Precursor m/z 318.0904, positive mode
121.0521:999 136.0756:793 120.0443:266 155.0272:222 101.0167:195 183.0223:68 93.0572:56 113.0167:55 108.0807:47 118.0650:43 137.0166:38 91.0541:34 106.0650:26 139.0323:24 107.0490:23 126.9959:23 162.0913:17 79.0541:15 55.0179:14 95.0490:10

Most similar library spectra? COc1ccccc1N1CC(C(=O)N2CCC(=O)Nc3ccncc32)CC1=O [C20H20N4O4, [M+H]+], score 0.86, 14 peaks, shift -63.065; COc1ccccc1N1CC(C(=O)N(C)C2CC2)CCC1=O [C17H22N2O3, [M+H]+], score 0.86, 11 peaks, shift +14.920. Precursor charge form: [M+H]+. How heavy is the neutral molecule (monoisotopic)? 317.0834. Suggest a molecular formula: C15H15N3O3S. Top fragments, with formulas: 155.0272 C6H7N2OS+, 136.0756 C8H10NO+, 121.0521 C7H7NO+, 120.0443 C7H6NO+, 101.0167 C3H5N2S+. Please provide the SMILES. COc1ccccc1N1CC(C(=O)Nc2nccs2)CC1=O. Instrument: Orbitrap ID-X. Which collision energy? 60% (normalized).
